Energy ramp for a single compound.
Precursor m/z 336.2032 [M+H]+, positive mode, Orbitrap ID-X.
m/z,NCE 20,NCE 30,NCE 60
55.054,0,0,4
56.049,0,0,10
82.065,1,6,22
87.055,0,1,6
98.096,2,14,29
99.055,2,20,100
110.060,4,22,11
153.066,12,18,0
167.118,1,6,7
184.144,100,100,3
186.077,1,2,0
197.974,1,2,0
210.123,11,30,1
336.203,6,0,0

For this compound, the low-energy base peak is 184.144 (C9H18N3O+) and the high-energy base peak is 99.055 (C4H7N2O+).
Fragments	210.123 C10H16N3O2+; 184.144 C9H18N3O+; 153.066 C7H9N2O2+; 110.060 C6H8NO+; 99.055 C4H7N2O+; 98.096 C6H12N+; 82.065 C5H8N+
Formula	C16H25N5O3
Smiles	CCc1nc(CNC(=O)N2CCC(CN3CCNC3=O)CC2)co1
